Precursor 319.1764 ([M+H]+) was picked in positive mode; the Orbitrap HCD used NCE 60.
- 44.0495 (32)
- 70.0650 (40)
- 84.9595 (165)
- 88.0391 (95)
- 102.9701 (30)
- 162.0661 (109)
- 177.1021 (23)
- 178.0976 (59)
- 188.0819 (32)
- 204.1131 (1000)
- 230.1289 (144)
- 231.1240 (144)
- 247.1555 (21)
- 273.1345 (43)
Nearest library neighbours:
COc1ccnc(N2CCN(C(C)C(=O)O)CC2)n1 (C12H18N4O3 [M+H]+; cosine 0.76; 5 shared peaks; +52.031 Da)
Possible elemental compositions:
C16H22N4O3 (-0.2 ppm), C14H24F2N4S (+0.5 ppm), C13H26ClF3N2O (+1.7 ppm), C11H23ClN8O (+2.5 ppm), C11H22F4N4O2 (+3.9 ppm); 14 CHNOPSFCl formulas within 5 ppm
What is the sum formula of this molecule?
C16H22N4O3
Annotate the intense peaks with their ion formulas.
231.1240 C12H15N4O+, 230.1289 C13H16N3O+, 204.1131 C11H14N3O+
Structure, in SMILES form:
CCOC(=O)N1CCN(c2ncc3c(n2)CC(C)CC3=O)CC1
What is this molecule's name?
ethyl 4-(7-methyl-5-oxo-5,6,7,8-tetrahydroquinazolin-2-yl)piperazine-1-carboxylate
